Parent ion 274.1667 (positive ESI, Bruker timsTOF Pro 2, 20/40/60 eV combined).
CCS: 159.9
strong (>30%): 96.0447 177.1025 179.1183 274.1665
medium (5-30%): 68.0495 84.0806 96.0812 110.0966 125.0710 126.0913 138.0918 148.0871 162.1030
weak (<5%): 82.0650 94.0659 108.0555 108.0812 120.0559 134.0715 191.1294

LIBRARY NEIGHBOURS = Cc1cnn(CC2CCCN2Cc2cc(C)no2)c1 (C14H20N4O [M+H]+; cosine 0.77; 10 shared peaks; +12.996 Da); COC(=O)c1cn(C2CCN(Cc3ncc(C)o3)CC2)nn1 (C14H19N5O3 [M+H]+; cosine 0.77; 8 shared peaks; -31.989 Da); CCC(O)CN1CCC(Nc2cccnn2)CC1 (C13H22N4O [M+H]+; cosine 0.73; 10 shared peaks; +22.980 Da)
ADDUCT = [M+H]+
CANDIDATE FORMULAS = C14H19N5O (+1.7 ppm), C14H27NS2 (+3.4 ppm), C13H23NO5 (+6.6 ppm), C8H21F2N5O3 (-6.7 ppm); 9 CHNOPSFCl formulas within 10 ppm
FORMULA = C14H19N5O
FRAGMENTS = 179.1183 C10H15N2O+, 177.1025 C10H13N2O+, 148.0871 C8H10N3+, 96.0812 C6H10N+, 96.0447 C5H6NO+
SMILES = Cc1cc(CN2CCC(Nc3cccnn3)CC2)on1
